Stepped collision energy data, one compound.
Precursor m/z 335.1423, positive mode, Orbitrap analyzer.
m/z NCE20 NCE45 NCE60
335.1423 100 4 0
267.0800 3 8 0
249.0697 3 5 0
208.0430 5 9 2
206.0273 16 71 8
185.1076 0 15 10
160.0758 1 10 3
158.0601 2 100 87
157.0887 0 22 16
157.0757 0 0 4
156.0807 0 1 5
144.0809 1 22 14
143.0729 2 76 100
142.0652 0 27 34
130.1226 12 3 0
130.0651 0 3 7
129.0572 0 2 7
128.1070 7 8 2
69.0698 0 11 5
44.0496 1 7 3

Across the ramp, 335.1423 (C17H23N2O3S+) is the base peak at the low end and 143.0729 (C10H9N+) at the high end.
Selected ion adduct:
[M+H]+
Anyone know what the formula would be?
C17H22N2O3S
Assigned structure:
CCC1(C)COCCN1S(=O)(=O)c1c(C)ccc2ncccc12
Which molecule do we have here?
5-[(3-ethyl-3-methylmorpholin-4-yl)sulfonyl]-6-methylquinoline
